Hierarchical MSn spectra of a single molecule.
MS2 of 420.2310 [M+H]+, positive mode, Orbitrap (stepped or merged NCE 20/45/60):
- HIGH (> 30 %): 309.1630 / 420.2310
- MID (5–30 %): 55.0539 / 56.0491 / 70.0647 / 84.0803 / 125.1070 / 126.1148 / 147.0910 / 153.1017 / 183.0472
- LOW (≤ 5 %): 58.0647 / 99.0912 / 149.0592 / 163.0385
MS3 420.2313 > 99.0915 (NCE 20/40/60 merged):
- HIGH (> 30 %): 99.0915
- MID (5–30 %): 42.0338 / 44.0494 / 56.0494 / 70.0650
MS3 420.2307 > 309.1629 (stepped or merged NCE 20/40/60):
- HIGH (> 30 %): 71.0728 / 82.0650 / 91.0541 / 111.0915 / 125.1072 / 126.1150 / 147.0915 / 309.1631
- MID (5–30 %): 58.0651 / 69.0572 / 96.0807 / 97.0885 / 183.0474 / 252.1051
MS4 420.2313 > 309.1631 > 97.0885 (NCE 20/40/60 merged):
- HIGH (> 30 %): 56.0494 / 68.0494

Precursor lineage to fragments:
C22H34N3O3S+ -(C17H23NO3S)-> C5H11N2+
C22H34N3O3S+ -(C6H9NO)-> C16H25N2O2S+ -(C10H14NO2S)-> C6H11N+
FORMULA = C22H33N3O3S
SMILES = CCCc1ccc(S(=O)(=O)N2CCCN(C3CCN(CC4CC4)C3=O)CC2)cc1
NAME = 1-(CYCLOPROPYLMETHYL)-3-[4-(4-PROPYLBENZENESULFONYL)-1,4-DIAZEPAN-1-YL]PYRROLIDIN-2-ONE
